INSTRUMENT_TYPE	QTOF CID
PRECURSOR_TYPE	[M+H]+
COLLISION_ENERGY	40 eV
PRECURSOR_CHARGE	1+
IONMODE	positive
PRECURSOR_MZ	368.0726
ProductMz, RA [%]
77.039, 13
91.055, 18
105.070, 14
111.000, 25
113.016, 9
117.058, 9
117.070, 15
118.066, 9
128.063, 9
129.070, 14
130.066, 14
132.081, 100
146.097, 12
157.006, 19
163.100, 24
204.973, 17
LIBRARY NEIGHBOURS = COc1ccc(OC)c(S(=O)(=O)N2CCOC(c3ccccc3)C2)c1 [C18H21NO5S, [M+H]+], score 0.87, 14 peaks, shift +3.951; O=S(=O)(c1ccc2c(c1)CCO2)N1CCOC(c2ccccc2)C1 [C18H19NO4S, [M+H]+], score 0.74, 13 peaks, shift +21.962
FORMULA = C17H18ClNO4S
DIAGNOSTIC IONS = 91.055 = benzyl/tropylium, 77.039 = phenyl
GROUPS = methoxy, sulfonamide, benzene ring, morpholine, aryl chloride
NAME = 4-(4-chloro-2-methoxybenzenesulfonyl)-2-phenylmorpholine
SMILES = COc1cc(Cl)ccc1S(=O)(=O)N1CCOC(c2ccccc2)C1
